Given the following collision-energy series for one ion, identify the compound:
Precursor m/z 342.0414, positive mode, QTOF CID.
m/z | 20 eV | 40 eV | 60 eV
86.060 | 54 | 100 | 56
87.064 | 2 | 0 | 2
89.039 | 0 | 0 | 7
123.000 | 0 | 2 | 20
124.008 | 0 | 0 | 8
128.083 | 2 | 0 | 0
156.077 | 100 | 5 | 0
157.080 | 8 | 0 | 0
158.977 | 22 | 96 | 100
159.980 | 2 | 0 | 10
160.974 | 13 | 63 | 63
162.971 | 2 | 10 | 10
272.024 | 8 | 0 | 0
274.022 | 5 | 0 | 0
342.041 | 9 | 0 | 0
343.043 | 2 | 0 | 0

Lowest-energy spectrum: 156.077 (C6H10N3O2+) on top. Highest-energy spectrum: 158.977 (C7H5Cl2+) on top.
Question: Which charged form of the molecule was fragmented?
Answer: [M+H]+
Question: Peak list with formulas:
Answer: 158.977 C7H5Cl2+, 156.077 C6H10N3O2+, 123.000 C7H4Cl+, 86.060 C4H8NO+
Question: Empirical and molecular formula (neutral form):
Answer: C14H13Cl2N3O3
Question: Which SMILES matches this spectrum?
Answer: c1nc(C2COCCN2C(=O)Cc2ccc(Cl)cc2Cl)no1
